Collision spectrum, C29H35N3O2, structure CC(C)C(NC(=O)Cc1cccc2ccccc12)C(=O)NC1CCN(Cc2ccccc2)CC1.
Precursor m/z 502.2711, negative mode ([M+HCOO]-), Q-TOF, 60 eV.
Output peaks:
141.0716 999 / 271.1323 444 / 272.1409 29 / 288.2078 494 / 314.1824 41 / 314.1908 23
